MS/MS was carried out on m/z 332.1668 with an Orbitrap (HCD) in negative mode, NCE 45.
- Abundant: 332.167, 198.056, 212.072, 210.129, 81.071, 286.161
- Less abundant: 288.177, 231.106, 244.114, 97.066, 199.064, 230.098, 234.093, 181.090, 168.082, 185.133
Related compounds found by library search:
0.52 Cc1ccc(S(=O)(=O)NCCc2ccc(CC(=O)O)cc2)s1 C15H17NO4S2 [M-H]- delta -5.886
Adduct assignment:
[M-H]-
Proposed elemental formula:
C22H23NO2
What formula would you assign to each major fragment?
212.072 C13H10NO2-; 210.129 C15H16N-; 198.056 C12H8NO2-
Substructures:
benzene ring; pyridine
Suggested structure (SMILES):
CCCCc1c(O)cc(-c2ccccc2)n(Cc2ccccc2)c1=O
